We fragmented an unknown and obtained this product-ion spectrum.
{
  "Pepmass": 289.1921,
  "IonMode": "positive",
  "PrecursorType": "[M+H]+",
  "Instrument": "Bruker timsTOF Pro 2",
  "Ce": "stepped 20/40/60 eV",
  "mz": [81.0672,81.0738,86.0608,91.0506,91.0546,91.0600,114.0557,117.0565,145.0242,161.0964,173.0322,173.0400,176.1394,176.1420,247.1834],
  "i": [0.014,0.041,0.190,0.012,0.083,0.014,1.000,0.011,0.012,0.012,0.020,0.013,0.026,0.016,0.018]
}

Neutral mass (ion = [M+H]+): 289.1921 - 1.0073 = 288.1848 Da.
12 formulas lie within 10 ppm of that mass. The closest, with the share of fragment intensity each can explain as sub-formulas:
C14H25FN2O3 -0.3 ppm, 85%
C17H24N2O2 +3.6 ppm, 91%
C14H28N2O2S -8.1 ppm, 82%
C12H22F2N6 -8.9 ppm, 9%
C10H21FN8O +9.0 ppm, 25%
Selected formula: C17H24N2O2 (error +3.6 ppm, RDBE 7).
Fragment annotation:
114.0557 C5H8NO2+, loss of C12H17N
91.0546 C7H7+, loss of C10H18N2O2; benzyl/tropylium
86.0608 C4H8NO+, loss of C13H17NO
Structural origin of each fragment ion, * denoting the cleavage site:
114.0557 *C(=O)CN(C)C(C)=O
91.0546 *Cc1ccccc1
86.0608 *CN(C)C(C)=O
So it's CC(=O)N(C)CC(=O)NCC1(Cc2ccccc2)CCC1, which fits C17H24N2O2.
